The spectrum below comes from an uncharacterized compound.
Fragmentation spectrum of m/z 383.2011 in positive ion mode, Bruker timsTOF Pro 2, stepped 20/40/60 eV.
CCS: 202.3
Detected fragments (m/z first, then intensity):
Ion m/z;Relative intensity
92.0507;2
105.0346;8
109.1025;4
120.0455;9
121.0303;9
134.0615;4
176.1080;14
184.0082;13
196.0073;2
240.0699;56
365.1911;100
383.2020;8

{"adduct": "[M+H]+", "formula": "C19H30N2O4S", "name": "N-(butan-2-yl)-4-(4-hydroxy-4-propylpiperidine-1-carbonyl)benzene-1-sulfonamide", "smiles": "CCCC1(O)CCN(C(=O)c2ccc(S(=O)(=O)NC(C)CC)cc2)CC1"}
